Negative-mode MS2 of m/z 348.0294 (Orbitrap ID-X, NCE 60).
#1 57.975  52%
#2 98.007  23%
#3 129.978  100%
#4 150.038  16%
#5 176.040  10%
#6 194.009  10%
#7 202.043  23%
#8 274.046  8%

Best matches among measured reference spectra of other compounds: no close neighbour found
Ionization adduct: [M-H]-
What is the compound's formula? C15H15N3OS3
Q: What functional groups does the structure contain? amide, nitrile, thioether, thiophene, thiazole
Deduced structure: N(C(=O)CSc1nc(C)cs1)c1sc2c(c1C#N)CCCC2
